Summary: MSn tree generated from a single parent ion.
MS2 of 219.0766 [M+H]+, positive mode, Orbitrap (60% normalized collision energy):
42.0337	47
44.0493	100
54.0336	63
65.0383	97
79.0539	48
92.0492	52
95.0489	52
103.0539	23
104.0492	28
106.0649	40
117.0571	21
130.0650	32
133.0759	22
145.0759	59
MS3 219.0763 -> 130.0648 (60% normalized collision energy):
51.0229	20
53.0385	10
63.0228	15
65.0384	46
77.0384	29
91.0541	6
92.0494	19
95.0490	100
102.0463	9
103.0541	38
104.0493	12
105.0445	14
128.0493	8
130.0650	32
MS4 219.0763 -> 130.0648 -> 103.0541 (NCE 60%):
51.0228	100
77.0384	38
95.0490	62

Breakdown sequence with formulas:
C11H11N2O3+ -(C2H3NO3)-> C9H8N+ -(CHN)-> C8H7+
FORMULA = C11H10N2O3
SMILES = CC1=NN(c2ccc(C(=O)O)cc2)C(=O)C1
